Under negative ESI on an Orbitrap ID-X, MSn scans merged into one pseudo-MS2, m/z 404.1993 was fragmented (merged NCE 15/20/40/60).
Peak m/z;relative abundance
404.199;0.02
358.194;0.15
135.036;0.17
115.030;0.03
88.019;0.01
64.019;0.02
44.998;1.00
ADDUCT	[M+HCOO]-
CANDIDATE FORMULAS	C20H26FN3O2 (+0.5 ppm), C10H24F3N9O2 (+1.6 ppm), C15H27ClFN7 (+2.9 ppm), C23H25N3O (+3.7 ppm), C10H27F2N9OS (-4.6 ppm); 20 CHNOPSFCl formulas within 5 ppm
FORMULA	C20H26FN3O2
FRAGMENTS	358.194 C20H25FN3O2-; 135.036 C7H4FN2-
SMILES	COC1CCCC1CNC(=O)C1CCN(c2ccc(C#N)cc2F)CC1
